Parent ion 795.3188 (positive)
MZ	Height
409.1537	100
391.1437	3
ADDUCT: [2M+Na]+
FORMULA: C21H23FN2O4
INSTRUMENT: Bruker timsTOF Pro 2
COLLISION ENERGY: 60 eV
CCS: 267.8
